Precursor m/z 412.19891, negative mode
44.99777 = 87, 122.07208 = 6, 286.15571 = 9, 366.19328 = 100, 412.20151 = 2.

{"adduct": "[M+HCOO]-", "neutral_mass": "367.2008", "formula": "C20H25N5O2", "precursor_ion": "C21H26N5O4-", "fragments": "366.19328 C20H24N5O2-, 286.15571 C16H20N3O2-, 122.07208 C6H8N3-", "rdbe": "11", "groups": "amide; urea; benzene ring; piperidine; imidazole", "smiles": "O=C(NCc1ccc(C(=O)N2CCCCC2)cc1)N1CCn2cncc2C1", "instrument": "Orbitrap ID-X", "collision_energy": "NCE 15"}
